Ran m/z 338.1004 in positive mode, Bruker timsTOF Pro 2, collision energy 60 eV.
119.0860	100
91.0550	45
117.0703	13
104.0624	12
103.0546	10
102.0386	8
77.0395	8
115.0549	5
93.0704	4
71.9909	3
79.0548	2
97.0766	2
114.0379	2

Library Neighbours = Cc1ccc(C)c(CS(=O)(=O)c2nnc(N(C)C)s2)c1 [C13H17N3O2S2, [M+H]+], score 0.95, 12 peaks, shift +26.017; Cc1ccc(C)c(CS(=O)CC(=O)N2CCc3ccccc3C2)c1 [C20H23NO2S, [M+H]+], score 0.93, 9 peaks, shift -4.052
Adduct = [M+H]+
Formula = C15H19N3O2S2
Rdbe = 8
Smiles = Cc1cc(C)cc(CS(=O)(=O)c2nnc(N3CCCC3)s2)c1
